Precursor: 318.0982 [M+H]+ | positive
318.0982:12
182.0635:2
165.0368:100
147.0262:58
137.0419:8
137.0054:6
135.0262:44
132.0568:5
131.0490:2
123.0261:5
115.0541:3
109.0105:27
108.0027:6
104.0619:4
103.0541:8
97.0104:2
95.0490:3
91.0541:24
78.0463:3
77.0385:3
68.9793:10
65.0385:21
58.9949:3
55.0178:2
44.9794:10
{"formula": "C17H19NOS2", "precursor_ion": "C17H20NOS2+", "diagnostic_ions": "77.0385 = phenyl", "smiles": "CCSc1ccccc1C(=O)NCC1(c2ccsc2)CC1", "name": "2-(ethylsulfanyl)-N-{[1-(thiophen-3-yl)cyclopropyl]methyl}benzamide", "instrument": "Orbitrap ID-X, MSn scans merged into one pseudo-MS2", "collision_energy": "NCE 15/20/40/60 merged"}
